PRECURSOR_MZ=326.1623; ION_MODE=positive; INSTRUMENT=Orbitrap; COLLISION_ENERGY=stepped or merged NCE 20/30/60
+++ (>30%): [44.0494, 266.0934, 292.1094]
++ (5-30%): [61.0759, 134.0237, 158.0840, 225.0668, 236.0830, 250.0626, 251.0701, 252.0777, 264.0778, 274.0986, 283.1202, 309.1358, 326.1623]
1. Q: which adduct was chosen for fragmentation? [M+H]+
2. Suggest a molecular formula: C17H19N5O2
3. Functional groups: ketone; primary amine; aniline nitrogen; benzene ring; pyridine
4. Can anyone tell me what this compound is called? Pixantrone
5. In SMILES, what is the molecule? C1(=O)c2ccncc2C(=O)c2c(NCCN)ccc(NCCN)c21
